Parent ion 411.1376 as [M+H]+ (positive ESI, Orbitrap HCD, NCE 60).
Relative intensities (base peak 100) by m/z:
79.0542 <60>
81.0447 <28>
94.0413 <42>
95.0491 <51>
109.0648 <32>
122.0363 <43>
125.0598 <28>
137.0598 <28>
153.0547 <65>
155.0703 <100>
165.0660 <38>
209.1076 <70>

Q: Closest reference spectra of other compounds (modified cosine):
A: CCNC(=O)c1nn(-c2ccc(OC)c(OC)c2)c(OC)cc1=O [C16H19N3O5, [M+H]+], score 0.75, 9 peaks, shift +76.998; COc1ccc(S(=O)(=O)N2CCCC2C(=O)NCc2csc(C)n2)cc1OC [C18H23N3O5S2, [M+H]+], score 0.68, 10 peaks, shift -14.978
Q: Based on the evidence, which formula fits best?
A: C22H22N2O4S
Q: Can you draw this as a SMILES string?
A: COc1ccc(S(=O)(=O)N2CCN=C2Cc2cccc3ccccc23)cc1OC
